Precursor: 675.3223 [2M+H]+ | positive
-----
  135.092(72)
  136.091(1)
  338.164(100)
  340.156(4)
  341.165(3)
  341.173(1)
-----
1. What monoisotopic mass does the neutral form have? 337.1572
2. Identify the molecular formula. C15H23N5O2S
3. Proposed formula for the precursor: C30H47N10O4S2+
4. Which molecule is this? N-({5H,6H,7H,8H-imidazo[1,2-a]pyridin-2-yl}methyl)-1-(2-methylpropyl)-1H-imidazole-4-sulfonamide
5. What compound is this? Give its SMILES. CC(C)Cn1cnc(S(=O)(=O)NCc2cn3c(n2)CCCC3)c1
6. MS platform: Bruker timsTOF Pro 2
7. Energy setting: stepped 20/40/60 eV
8. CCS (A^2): 261.0
